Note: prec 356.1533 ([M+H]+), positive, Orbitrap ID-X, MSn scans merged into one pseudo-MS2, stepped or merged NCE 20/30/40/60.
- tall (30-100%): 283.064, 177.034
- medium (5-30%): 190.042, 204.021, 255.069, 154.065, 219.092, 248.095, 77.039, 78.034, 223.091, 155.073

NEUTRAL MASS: 355.1451
FORMULA: C20H22ClN3O
PRECURSOR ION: C20H23ClN3O+
FRAGMENTS: 283.064 C16H12ClN2O+, 255.069 C15H12ClN2+, 219.092 C15H11N2+
NAME: N-tert-butyl isoquine
SMILES: CC(C)(C)NCc1ccc(Nc2ccnc3cc(Cl)ccc23)cc1O
